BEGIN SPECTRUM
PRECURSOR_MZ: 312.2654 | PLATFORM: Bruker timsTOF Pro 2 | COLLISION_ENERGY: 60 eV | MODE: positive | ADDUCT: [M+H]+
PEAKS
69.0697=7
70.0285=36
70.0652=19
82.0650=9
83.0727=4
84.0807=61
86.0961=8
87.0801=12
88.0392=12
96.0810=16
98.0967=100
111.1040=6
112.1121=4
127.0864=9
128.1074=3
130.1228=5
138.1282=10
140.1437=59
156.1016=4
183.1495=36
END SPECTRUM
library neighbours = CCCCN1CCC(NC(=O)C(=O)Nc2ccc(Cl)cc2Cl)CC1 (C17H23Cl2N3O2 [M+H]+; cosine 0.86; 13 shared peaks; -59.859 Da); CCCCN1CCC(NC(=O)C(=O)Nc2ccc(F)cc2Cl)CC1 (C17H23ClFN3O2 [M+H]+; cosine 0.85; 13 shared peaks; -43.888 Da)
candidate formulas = C17H33N3O2 (+2.7 ppm), C10H30FN9O (+7.7 ppm), C12H31F2N7 (-8.9 ppm)
formula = C17H33N3O2
groups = tertiary amine, urea, piperidine, morpholine
name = N-(1-butylpiperidin-4-yl)-2-ethyl-2-methylmorpholine-4-carboxamide
smiles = CCCCN1CCC(NC(=O)N2CCOC(C)(CC)C2)CC1
